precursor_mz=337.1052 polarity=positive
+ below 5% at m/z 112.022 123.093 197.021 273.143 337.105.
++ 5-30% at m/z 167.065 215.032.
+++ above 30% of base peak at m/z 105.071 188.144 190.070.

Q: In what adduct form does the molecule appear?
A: [M+H]+
Q: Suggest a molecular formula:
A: C16H20N2O2S2
Q: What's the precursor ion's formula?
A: C16H21N2O2S2+
Q: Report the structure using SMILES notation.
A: Cc1ccccc1CS(=O)(=O)N1CCCCC1c1nccs1
Q: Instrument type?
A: Bruker timsTOF Pro 2
Q: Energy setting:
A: 20 eV
Q: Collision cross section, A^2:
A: 170.3
